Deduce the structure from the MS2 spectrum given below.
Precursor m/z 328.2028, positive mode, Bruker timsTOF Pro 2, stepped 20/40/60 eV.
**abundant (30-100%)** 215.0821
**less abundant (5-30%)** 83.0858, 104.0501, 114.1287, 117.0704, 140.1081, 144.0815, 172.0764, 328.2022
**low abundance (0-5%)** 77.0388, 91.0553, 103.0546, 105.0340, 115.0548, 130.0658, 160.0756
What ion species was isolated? [M+H]+
Determine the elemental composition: C19H25N3O2
Write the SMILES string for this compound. c1ccccc1-c1nc(CCNC(=O)N(C)C2CCCCC2)co1
